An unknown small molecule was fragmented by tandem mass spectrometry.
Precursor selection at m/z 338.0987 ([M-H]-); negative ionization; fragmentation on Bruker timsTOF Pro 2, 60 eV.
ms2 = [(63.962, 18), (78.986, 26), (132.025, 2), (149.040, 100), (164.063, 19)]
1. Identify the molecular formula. C15H18FN3O3S
2. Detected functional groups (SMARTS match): amide; benzene ring; imidazole; aryl fluoride
3. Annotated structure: Cn1c(NC(=O)CC2(CS(C)(=O)=O)CC2)nc2cc(F)ccc21
